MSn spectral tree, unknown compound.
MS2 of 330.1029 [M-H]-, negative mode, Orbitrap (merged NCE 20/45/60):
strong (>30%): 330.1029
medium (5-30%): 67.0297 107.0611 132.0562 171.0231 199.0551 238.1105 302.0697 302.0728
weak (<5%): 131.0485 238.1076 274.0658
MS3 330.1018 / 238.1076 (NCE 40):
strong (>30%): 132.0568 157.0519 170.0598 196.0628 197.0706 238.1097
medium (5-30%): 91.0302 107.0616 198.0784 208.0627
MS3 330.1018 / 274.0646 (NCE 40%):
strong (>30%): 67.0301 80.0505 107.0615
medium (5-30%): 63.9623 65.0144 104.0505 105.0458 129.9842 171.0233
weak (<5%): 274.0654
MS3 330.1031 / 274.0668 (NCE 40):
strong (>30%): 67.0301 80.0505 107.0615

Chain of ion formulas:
C15H16N5O2S-, minus C2H4N2 gives C13H12N3O2S-
C15H16N5O2S-, minus C2H4N2 gives C13H12N3O2S-
formula: C15H17N5O2S
smiles: O=S(=O)(Nc1cccc2cn[nH]c12)c1ccnn1CC1CCC1
